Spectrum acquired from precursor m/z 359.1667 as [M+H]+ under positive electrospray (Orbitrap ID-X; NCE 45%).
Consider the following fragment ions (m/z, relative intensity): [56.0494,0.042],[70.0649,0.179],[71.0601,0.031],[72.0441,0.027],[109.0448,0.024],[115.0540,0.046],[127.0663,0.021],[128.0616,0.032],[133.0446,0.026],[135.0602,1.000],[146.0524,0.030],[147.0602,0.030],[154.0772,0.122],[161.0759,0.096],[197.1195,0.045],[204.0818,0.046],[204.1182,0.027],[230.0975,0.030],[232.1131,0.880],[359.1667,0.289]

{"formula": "C19H20F2N4O", "smiles": "Cc1ncnc(N2CCN(C(=O)C3(c4ccc(F)cc4)CC3)CC2)c1F"}
